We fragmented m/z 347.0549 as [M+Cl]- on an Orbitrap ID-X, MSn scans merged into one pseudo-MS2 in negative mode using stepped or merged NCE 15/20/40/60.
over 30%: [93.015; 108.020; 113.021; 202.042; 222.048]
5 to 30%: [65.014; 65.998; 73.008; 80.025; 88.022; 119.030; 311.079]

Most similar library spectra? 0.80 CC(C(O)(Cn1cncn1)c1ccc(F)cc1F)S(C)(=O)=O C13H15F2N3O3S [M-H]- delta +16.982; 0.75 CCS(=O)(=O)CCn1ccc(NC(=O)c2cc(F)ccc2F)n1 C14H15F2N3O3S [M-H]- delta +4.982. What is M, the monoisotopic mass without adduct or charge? 312.0856. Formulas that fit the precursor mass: C13H14F2N4OS (-0.4 ppm), C8H17F4N2O4P (-2.3 ppm), C10H12F4N4O3 (+3.0 ppm); 29 CHNOPSFCl formulas within 5 ppm. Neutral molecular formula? C13H14F2N4OS. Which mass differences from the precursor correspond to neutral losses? ClH (hydrogen chloride) to 311.079. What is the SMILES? CC(C(N)=S)C(O)(Cn1cncn1)c1cc(F)ccc1F.
